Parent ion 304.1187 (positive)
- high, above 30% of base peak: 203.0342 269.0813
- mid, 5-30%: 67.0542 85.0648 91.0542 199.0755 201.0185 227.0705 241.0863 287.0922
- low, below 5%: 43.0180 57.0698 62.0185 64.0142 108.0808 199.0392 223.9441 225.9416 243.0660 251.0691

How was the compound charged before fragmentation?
[M+NH4]+
Possible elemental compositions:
C7H16F2N6S2 (+1.0 ppm), C13H15FO6 (-1.4 ppm), C8H16ClFN4O4 (+1.6 ppm), C16H14O5 (+2.6 ppm); 19 CHNOPSFCl formulas within 5 ppm
So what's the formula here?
C16H14O5
PRECURSOR_FORMULA:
C16H18NO5+
Peak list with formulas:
269.0813 C16H13O4+, 227.0705 C14H11O3+, 203.0342 C11H7O4+, 201.0185 C11H5O4+, 85.0648 C5H9O+
Chemical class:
Coumarins and derivatives / Furanocoumarins
Predicted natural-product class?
Shikimates and Phenylpropanoids; Coumarins
Identified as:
Heraclenin
What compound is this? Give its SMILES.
CC1(C)OC1COc1c2occc2cc2ccc(=O)oc12
Isolated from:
Prangos uloptera, Ammi majus, Stauranthus perforatus, among others
Which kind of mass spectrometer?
Orbitrap ID-X
CE:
NCE 20%
